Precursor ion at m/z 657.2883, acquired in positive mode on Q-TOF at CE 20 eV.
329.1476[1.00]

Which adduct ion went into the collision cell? [2M+H]+
Give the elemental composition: C16H19F3N2O2
The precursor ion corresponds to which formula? C32H39F6N4O4+
